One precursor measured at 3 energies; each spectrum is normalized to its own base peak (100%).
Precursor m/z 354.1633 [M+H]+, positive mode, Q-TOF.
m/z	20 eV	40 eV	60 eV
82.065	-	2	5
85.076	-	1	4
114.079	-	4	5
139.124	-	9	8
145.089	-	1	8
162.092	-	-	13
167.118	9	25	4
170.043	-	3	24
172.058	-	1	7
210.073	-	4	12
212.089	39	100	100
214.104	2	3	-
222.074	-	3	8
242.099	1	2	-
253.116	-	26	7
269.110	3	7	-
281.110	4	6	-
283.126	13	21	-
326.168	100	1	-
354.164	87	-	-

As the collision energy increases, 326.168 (C16H22F2N3O2+) gives way to 212.089 (C11H12F2NO+) as the dominant ion.
FRAGMENTS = 326.168 C16H22F2N3O2+; 283.126 C14H17F2N2O2+; 253.116 C13H15F2N2O+; 212.089 C11H12F2NO+; 210.073 C11H10F2NO+; 170.043 C8H6F2NO+
FORMULA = C17H21F2N3O3
SMILES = c1cc(OC(F)F)ccc1N1CCCC(N2CCN(C)C(=O)C2)C1=O
